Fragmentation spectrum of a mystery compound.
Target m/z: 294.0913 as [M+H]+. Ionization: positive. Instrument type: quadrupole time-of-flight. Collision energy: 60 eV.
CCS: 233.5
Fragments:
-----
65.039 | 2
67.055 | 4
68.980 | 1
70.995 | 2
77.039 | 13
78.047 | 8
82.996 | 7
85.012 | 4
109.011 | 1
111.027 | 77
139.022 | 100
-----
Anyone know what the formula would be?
C13H15N3O3S
Annotation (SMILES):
Cc1scc(C(=O)N2CCOCC2c2ncon2)c1C
Compound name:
4-(4,5-dimethylthiophene-3-carbonyl)-3-(1,2,4-oxadiazol-3-yl)morpholine
